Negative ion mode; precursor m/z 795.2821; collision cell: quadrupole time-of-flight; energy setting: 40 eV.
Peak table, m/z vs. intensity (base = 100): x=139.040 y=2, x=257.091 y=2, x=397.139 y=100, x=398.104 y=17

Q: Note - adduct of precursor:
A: [2M-H]-
Q: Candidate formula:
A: C19H21F3N2O4
Q: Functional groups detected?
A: carboxylic acid, amide, benzene ring, piperazine, trifluoromethyl
Q: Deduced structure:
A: O=C(CC1(C(=O)O)CCC1)N1CCN(C(=O)c2cccc(C(F)(F)F)c2)CC1
